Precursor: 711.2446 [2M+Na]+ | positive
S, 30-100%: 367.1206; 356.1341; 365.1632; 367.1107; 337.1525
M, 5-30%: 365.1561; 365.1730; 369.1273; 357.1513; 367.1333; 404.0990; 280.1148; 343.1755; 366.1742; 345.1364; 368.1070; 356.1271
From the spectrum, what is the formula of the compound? C17H17FN4O3
Instrument: Bruker timsTOF Pro 2
Which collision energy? 20 eV
CCS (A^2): 248.3
